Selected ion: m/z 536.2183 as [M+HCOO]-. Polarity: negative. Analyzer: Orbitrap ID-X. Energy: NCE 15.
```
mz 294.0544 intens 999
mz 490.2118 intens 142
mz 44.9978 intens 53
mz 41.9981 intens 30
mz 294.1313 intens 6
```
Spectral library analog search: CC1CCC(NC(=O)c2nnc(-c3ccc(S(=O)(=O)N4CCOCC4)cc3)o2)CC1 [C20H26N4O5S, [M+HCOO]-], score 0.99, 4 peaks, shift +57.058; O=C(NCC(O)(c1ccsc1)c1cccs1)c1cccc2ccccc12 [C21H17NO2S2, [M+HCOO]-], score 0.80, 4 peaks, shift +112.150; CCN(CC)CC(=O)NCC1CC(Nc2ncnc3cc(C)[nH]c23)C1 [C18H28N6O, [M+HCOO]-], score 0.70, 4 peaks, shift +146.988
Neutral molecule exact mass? 491.2202
What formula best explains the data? C23H33N5O5S
Identify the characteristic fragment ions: 41.9981 = cyanate
Putative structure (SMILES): C1COCCN1S(=O)(=O)c1ccc(-c2nnc(C(=O)NCCC(C)N3CCCCCC3)o2)cc1
Title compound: N-[3-(AZEPAN-1-YL)BUTYL]-5-[4-(MORPHOLINE-4-SULFONYL)PHENYL]-1,3,4-OXADIAZOLE-2-CARBOXAMIDE
